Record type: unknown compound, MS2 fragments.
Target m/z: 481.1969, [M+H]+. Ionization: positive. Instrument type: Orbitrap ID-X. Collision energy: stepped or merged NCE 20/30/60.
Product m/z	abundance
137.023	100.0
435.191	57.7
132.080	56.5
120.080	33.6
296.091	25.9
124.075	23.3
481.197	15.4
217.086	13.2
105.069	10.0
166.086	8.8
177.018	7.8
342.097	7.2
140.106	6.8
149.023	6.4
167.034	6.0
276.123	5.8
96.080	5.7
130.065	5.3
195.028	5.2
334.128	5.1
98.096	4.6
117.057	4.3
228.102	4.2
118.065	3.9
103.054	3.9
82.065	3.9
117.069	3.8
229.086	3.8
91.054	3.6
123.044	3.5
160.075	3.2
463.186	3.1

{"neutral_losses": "CH2O2 (formic acid (or H2O + CO)) to 435.191", "formula": "C26H28N2O7", "smiles": "CC(=O)N1CCC2(CC1)CC(=O)c1ccc(OCC(=O)NC(Cc3ccccc3)C(=O)O)cc1O2"}
